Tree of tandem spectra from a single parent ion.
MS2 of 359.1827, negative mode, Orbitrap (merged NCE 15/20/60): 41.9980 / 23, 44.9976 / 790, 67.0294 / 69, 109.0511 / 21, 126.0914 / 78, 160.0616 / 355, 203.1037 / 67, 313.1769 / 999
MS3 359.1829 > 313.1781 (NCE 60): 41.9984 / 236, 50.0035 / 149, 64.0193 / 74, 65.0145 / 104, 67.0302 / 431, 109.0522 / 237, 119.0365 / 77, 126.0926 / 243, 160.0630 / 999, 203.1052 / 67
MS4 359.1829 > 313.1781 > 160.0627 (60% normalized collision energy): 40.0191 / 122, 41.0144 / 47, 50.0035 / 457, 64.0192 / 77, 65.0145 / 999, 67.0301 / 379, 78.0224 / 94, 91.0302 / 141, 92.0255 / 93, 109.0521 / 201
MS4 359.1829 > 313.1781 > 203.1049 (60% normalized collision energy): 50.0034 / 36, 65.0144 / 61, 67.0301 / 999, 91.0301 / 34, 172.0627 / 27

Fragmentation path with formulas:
C17H23N6O3- -(CH2O2)-> C16H21N6O- -(C9H15NO)-> C7H6N5-
C17H23N6O3- -(CH2O2)-> C16H21N6O- -(C7H10O)-> C9H11N6-
ADDUCT	[M+HCOO]-
FORMULA	C16H22N6O
SMILES	O=C(NCCNc1ccc(-n2cccn2)nn1)C1CCCCC1
